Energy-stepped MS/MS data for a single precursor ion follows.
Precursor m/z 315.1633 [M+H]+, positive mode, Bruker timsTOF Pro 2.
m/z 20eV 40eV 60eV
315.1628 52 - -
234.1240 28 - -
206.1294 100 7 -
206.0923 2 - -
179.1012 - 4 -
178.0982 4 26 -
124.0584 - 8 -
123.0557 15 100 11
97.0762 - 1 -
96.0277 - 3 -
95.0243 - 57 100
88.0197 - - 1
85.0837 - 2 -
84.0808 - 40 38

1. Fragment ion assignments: 234.1240 C12H16N3O2+, 123.0557 C6H7N2O+, 95.0243 C4H3N2O+, 84.0808 C5H10N+
2. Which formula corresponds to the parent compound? C14H20F2N4O2
3. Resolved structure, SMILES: CCn1nccc1C(=O)N1CCCCC1C(=O)NCC(F)F
4. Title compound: (2S)-N-(2,2-difluoroethyl)-1-(1-ethyl-1H-pyrazole-5-carbonyl)piperidine-2-carboxamide
